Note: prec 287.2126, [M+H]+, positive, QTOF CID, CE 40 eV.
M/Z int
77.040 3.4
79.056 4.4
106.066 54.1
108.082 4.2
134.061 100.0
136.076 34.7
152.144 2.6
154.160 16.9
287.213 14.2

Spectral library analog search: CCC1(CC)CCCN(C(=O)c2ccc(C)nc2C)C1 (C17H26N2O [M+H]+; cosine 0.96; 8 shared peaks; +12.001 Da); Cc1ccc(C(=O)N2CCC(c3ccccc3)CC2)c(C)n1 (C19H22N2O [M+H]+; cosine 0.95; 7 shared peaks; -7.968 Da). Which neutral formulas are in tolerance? C18H26N2O (+2.8 ppm), C16H31O2P (-2.9 ppm), C11H23FN8 (+8.2 ppm); 8 CHNOPSFCl formulas within 10 ppm. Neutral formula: C18H26N2O. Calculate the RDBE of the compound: 7. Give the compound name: 3-(4-cyclopentylpiperidine-1-carbonyl)-2,6-dimethylpyridine. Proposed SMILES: Cc1ccc(C(=O)N2CCC(C3CCCC3)CC2)c(C)n1.
